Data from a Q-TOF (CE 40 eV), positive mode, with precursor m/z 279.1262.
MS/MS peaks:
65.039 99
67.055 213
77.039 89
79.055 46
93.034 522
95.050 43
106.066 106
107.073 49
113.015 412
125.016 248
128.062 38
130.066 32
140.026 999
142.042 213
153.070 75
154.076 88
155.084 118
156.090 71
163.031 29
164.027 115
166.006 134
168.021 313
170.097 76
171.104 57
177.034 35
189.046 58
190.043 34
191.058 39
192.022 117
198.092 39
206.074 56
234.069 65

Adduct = [M+H]+
Formula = C15H19ClN2O
Smiles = CN(C)Cc1cc(NC(=O)C2CC=CC2)ccc1Cl
